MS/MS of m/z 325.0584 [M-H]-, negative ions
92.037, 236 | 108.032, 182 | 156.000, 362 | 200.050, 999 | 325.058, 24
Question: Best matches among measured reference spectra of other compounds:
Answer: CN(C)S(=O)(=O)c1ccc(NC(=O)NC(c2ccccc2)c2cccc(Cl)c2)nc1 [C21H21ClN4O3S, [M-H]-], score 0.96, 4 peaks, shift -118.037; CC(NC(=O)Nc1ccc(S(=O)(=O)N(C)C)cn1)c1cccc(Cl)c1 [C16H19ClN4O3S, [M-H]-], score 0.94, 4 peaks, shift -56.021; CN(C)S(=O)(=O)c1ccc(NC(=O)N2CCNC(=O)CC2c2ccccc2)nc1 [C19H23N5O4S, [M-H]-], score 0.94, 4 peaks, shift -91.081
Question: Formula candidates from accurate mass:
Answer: C15H16ClFN2OS (+0.3 ppm), C7H18Cl2F2N6S (-0.6 ppm), C10H13F3N4O3S (-1.1 ppm); 93 CHNOPSFCl formulas within 10 ppm
Question: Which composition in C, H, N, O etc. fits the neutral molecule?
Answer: C10H13F3N4O3S
Question: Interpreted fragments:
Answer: 200.050 C7H10N3O2S-
Question: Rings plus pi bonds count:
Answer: 5
Question: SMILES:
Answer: CN(C)S(=O)(=O)c1ccc(NC(=O)NCC(F)(F)F)nc1
Question: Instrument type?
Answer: Bruker timsTOF Pro 2
Question: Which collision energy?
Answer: stepped 20/40/60 eV
Question: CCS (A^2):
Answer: 181.6
